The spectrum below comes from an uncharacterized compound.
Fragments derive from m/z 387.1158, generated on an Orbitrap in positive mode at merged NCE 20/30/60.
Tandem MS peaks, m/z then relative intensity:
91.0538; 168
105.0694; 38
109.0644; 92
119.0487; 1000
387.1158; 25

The [M+H]+ assignment implies a neutral mass of 387.1158 - 1.0073 = 386.1085 Da.
Formula: C23H18N2O2S, -1.0 ppm, RDBE 16 (one of 76 candidates at 5 ppm).
Diagnostic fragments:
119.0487 C8H7O+, loss of C15H12N2OS
105.0694 C8H9+, loss of C15H10N2O2S
91.0538 C7H7+, loss of C16H12N2O2S
Bond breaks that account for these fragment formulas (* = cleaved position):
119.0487 *C(=O)c1ccc(C)cc1
91.0538 *c1ccc(C)cc1
Structure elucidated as Cc1ccc(C(=O)CSc2nccn(-c3cccc4ccccc34)c2=O)cc1; its formula is C23H18N2O2S.
